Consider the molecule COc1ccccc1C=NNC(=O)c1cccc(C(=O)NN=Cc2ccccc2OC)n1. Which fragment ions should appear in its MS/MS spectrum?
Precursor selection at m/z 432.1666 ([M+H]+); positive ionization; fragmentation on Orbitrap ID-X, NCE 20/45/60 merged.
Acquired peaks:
over 30%:
432.167 [C23H22N5O4+]
5 to 30%:
107.049 [C7H7O+]	96.044	134.060 [C8H8NO+]	140.034	79.054 [C6H7+]	167.045	105.044 [C6H5N2+]
